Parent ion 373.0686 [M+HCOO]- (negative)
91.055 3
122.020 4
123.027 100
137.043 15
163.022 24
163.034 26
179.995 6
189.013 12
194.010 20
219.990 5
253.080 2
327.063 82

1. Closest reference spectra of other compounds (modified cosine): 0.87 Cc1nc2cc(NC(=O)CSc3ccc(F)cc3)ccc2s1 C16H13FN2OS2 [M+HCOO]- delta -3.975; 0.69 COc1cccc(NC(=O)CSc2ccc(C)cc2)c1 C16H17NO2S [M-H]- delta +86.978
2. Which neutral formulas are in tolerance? C17H16N2OS2 (0.0 ppm), C8H14ClFN6O5 (+1.7 ppm), C11H13ClF4N4O (-3.1 ppm); 42 CHNOPSFCl formulas within 5 ppm
3. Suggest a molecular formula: C17H16N2OS2
4. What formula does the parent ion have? C18H17N2O3S2-
5. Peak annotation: 327.063 C17H15N2OS2-; 163.034 C8H7N2S-; 163.022 C9H7OS-; 137.043 C8H9S-; 123.027 C7H7S-
6. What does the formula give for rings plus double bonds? 11
7. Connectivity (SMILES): Cc1ccc(SCC(=O)Nc2ccc3nc(C)sc3c2)cc1
8. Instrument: Orbitrap ID-X, MSn scans merged into one pseudo-MS2
9. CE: merged NCE 15/20/40/60
